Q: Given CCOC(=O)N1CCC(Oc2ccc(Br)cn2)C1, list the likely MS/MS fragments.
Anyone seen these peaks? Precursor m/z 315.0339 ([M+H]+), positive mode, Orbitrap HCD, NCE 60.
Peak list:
LARGE [over 30%]: 70.065 [C4H8N+], 173.955 [C5H5BrNO+]
MEDIUM [5 to 30%]: 98.096 [C6H12N+], 114.055 [C5H8NO2+], 68.049 [C4H6N+]
SMALL [up to 5%]: 225.997, 41.038 [C3H5+], 43.054 [C3H7+], 53.038 [C4H5+]
